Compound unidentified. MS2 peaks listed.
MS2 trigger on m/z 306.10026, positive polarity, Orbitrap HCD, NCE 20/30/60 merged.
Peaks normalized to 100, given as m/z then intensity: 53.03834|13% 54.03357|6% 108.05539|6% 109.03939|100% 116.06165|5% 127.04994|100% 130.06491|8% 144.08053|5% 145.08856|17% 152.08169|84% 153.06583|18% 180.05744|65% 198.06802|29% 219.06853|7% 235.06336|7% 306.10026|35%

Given [M+H]+, one obtains M = 306.10026 - 1.0073 = 305.0930 Da.
Accurate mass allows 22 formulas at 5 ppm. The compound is C15H16ClN3O2 (-0.4 ppm, 9 rings plus double bonds).
Assign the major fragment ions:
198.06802 C10H13ClNO+, loss of C5H4N2O
180.05744 C10H11ClN+, loss of C5H6N2O2
153.06583 C7H9N2O2+, loss of C8H8ClN
152.08169 C7H10N3O+, loss of C8H7ClO
145.08856 C10H11N+, loss of C5H6ClN2O2
109.03939 C5H5N2O+, loss of C10H12ClNO
53.03834 C4H5+, loss of C11H12ClN3O2
Q: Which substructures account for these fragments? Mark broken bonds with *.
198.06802 *N1CCOC(c2ccc(Cl)cc2)C1
109.03939 *C(=O)c1cc(C)[nH]n1
In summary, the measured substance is Cc1cc(C(=O)N2CCOC(c3ccc(Cl)cc3)C2)n[nH]1, of composition C15H16ClN3O2.
